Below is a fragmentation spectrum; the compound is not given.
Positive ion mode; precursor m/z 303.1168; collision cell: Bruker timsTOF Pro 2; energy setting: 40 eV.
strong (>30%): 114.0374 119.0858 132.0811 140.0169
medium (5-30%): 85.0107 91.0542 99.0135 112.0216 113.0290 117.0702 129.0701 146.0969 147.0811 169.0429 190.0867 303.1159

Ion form [M+H]+; neutral M computed as 303.1168 - 1.0073 = 302.1095.
49 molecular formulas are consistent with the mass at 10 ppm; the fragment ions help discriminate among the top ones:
C13H19FN2O3S -1.7 ppm, 100%
C16H18N2O2S +2.1 ppm, 100%
C9H15FN8OS +7.2 ppm, 100%
Parsimony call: C16H18N2O2S (+2.1 ppm, RDBE 9) beats C13H19FN2O3S, which covers the fragments equally but needs more heteroatom kinds.
Assigned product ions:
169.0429 C7H9N2OS+, loss of C9H10O
140.0169 C6H6NOS+, loss of C10H13NO
132.0811 C9H10N+, loss of C7H9NO2S
129.0701 C10H9+, loss of C6H10N2O2S
119.0858 C9H11+, loss of C7H8N2O2S
117.0702 C9H9+, loss of C7H10N2O2S
114.0374 C5H8NS+, loss of C11H11NO2
113.0290 C5H7NS+, loss of C11H12NO2
112.0216 C5H6NS+, loss of C11H13NO2
Suggested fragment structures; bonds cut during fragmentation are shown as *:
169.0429 *CN(*)C(=O)c1scnc1CC
140.0169 *C(=O)c1scnc1CC
132.0811 *C1c2ccccc2CCN1*
114.0374 *c1scnc1CC
This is [2-(4-ethyl-1,3-thiazole-5-carbonyl)-1,2,3,4-tetrahydroisoquinolin-1-yl]methanol (C16H18N2O2S): CCc1ncsc1C(=O)N1CCc2ccccc2C1CO
